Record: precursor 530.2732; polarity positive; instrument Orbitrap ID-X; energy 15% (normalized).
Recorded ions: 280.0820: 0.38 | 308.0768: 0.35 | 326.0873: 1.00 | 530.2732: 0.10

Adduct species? [M+H]+. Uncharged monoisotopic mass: 529.2676. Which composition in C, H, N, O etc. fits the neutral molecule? C29H39NO8. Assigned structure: COc1cc2c(c(O)c1OCC=C(C)CCC=C(C)CCC=C(C)C)CN(C(CCC(=O)O)C(=O)O)C2=O.
